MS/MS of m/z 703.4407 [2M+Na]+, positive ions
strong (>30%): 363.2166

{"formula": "C20H28N4O", "fragments": "363.2166 C20H28N4NaO+", "rdbe": "9", "instrument": "Bruker timsTOF Pro 2", "collision_energy": "20 eV", "ccs": "269.7"}
